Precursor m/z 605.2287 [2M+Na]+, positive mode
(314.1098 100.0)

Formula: C12H16F3N3O2
Instrument: Bruker timsTOF Pro 2
Collision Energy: 20 eV
Ccs: 228.9
